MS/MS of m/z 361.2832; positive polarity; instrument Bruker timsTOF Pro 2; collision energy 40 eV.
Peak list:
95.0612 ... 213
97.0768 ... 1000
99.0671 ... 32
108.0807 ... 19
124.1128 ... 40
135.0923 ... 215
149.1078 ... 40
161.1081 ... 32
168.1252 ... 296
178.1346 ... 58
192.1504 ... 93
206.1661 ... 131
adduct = [M+H]+
formula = C18H32N8
fragments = 206.1661 C12H20N3+, 168.1252 C7H14N5+, 135.0923 C8H11N2+, 97.0768 C5H9N2+, 95.0612 C5H7N2+
groups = tertiary amine, piperidine, pyrazole
smiles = CCCn1nnnc1CN(C)CC1CCCN(CC)C1c1cnn(C)c1
